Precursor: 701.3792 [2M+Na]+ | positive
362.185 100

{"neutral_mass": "339.1947", "formula": "C20H25N3O2", "fragments": "362.185 C20H25N3NaO2+", "instrument": "Bruker timsTOF Pro 2", "collision_energy": "40 eV", "ccs": "278.2"}
